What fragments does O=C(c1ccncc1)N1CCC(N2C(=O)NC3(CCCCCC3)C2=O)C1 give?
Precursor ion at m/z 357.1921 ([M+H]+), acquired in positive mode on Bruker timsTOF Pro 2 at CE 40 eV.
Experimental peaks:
68.0497 35 C4H6N+
78.0340 62 C5H4N+
80.0495 110 C5H6N+
95.0864 25 C7H11+
106.0293 393 C6H4NO+
108.0444 26 C6H6NO+
112.1124 98 C7H14N+
120.0811 33 C8H10N+
147.0923 92 C9H11N2+
157.0764 148 C10H9N2+
175.0875 249 C10H11N2O+
183.1133 46 C9H15N2O2+
218.0931 95 C11H12N3O2+
250.1546 86 C13H20N3O2+
329.1969 39 C18H25N4O2+
357.1928 999 C19H25N4O3+
CCS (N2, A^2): 194.1
